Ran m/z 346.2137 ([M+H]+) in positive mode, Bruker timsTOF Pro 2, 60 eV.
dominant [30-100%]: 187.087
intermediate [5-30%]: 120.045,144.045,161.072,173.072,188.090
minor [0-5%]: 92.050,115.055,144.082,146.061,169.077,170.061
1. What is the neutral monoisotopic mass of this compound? 345.2052
2. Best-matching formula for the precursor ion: C19H28N3O3+
3. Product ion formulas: 187.087 C11H11N2O+; 173.072 C10H9N2O+; 170.061 C11H8NO+; 161.072 C9H9N2O+; 144.045 C9H6NO+
4. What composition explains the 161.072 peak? C9H9N2O+
5. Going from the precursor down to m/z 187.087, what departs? C8H17NO2
6. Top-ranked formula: C19H27N3O3
7. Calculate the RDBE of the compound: 8
8. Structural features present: amide; alcohol; benzene ring; pyrimidine
9. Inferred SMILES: CCC(C)C(C)(O)CNC(=O)CCCc1nc2ccccc2c(=O)[nH]1
10. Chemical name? N-(2-hydroxy-2,3-dimethylpentyl)-4-(4-oxo-3,4-dihydroquinazolin-2-yl)butanamide
